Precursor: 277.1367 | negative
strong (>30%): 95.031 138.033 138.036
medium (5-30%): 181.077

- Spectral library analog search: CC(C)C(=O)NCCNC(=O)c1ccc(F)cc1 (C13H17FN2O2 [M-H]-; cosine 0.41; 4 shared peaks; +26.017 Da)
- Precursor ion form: [M-H]-
- So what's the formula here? C15H19FN2O2
- Determine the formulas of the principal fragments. 138.036 C7H5FNO-, 95.031 C6H4F-
- Single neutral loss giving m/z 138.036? C8H13NO
- Which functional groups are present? amide, benzene ring, aryl fluoride
- Best-matching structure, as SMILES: C=CC(C)(C)C(=O)NCCNC(=O)c1ccc(F)cc1
- MS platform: Bruker timsTOF Pro 2
- CE: 40 eV
- Collision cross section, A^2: 166.5
